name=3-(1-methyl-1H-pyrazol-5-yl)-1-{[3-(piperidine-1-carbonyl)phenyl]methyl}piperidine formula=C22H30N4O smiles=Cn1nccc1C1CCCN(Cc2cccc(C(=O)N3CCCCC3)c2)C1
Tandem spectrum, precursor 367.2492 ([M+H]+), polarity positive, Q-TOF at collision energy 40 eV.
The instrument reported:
119.050 999 C8H7O+
282.161 134 C17H20N3O+
91.055 106 C7H7+
367.250 104 C22H31N4O+
202.123 43 C13H16NO+
271.181 32 C17H23N2O+
147.092 28 C9H11N2+
CCS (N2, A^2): 185.7
